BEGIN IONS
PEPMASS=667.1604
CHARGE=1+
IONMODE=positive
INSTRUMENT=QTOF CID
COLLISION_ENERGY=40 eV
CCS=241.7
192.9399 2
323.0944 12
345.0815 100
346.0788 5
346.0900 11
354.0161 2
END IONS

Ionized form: [2M+Na]+
Based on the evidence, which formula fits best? C17H11FN4O2
